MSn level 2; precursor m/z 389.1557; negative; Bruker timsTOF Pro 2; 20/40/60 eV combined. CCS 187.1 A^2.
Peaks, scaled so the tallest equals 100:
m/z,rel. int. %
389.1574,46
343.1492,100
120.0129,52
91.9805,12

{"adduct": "[M+HCOO]-", "formula": "C16H25FN2O3S", "fragments": "343.1492 C16H24FN2O3S-, 120.0129 C3H6NO2S-, 91.9805 CH2NO2S-", "neutral_losses": "CH2O2 (formic acid from the adduct) to 343.1492", "groups": "amide; sulfonamide", "smiles": "O=C(NCCN1CCCS1(=O)=O)C12CC3CC(CC(F)(C3)C1)C2"}
